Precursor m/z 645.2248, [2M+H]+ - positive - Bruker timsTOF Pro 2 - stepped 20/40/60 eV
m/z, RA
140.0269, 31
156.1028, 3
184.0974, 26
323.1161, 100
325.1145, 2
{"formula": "C16H19ClN2O3", "precursor_ion": "C32H39Cl2N4O6+", "smiles": "O=C(C1CC(=O)N(c2ccccc2Cl)C1)N1CCCOCC1"}
